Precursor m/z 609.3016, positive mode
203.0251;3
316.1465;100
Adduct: [2M+Na]+
Formula: C15H23N3OS
Fragments: 316.1465 C15H23N3NaOS+; 203.0251 C8H8N2NaOS+
Smiles: CCCC1(CNC(=O)NC(c2nccs2)C2CC2)CC1
Instrument: Bruker timsTOF Pro 2
Collision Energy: 40 eV
Ccs: 250.6
